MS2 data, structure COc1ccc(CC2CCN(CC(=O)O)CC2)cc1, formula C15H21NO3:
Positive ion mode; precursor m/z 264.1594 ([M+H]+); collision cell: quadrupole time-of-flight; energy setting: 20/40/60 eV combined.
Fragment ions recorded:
91.056 47 C7H7+
96.082 33 C6H10N+
110.097 42 C7H12N+
121.066 278 C8H9O+
218.155 425 C14H20NO+
264.160 999 C15H22NO3+
